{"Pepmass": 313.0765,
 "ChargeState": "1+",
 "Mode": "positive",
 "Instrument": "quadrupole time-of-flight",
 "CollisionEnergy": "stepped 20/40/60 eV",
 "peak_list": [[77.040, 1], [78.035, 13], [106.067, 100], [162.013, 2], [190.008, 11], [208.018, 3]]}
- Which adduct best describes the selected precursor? [M+H]+
- Suggest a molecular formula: C15H12N4O2S
- Putative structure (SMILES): c1nccnc1-c1nc(C(=O)OC(C)c2ccccn2)cs1
